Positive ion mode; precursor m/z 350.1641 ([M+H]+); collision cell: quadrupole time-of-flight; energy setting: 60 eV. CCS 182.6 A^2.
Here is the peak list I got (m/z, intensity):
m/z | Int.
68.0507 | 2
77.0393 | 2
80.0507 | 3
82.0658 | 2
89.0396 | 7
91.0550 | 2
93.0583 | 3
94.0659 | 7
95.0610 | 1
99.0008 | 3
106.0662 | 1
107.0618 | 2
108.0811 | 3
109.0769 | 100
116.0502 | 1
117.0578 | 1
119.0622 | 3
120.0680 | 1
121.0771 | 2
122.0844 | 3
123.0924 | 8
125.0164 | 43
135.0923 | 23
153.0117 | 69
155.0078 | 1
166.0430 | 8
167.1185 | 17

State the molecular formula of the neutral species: C18H24ClN3O2. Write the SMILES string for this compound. COCCn1nc(C)c(CN(C)C(=O)c2ccc(C)cc2Cl)c1C.
